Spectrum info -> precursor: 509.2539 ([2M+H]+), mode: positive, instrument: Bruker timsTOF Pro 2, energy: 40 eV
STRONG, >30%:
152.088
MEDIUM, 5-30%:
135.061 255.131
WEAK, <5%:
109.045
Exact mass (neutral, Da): 254.1231. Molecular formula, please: C13H16F2N2O. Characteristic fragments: 109.045 = fluorobenzyl. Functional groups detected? urea, benzene ring, aryl fluoride. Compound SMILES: O=C(NCCCF)NC1CC1c1cccc(F)c1.
